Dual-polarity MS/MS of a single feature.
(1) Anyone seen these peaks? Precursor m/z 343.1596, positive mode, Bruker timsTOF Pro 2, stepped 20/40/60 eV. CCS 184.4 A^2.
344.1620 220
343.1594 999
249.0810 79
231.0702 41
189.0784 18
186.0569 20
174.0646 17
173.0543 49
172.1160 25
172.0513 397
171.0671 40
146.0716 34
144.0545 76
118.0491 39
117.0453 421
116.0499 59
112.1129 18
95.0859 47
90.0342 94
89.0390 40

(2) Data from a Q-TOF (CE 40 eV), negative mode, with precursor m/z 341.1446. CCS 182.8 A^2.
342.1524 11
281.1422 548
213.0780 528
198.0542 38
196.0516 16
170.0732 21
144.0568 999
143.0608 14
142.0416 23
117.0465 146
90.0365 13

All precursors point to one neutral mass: 342.1523 from 343.1596 as [M+H]+; 342.1519 from 341.1446 as [M-H]-.
formula	C18H22N4OS
fragments	from the [M-H]- precursor, 281.1422 C16H17N4O-, 213.0780 C11H9N4O-, 198.0542 C10H6N4O-, 144.0568 C8H6N3-
smiles	N1(C(=O)c2nnc3ccccc3c2N)CCSC2(CCCCC2)C1
